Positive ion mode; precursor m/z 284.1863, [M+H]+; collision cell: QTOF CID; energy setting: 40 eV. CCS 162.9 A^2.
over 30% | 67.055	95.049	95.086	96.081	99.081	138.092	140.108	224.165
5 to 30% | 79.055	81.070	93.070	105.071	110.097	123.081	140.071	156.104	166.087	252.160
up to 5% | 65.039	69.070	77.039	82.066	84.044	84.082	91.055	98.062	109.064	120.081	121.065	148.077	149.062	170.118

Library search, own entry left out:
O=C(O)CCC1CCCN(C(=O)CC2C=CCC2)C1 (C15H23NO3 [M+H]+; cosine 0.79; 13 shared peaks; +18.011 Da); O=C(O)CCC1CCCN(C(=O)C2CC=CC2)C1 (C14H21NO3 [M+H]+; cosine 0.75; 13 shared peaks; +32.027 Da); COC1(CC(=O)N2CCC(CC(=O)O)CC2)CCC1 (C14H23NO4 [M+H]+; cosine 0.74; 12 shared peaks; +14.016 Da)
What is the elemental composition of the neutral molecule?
C15H25NO4
Suggested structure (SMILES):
COCC1(C(=O)N2CCCC(CCC(=O)O)C2)CCC1
What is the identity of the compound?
3-{1-[1-(methoxymethyl)cyclobutanecarbonyl]piperidin-3-yl}propanoic acid
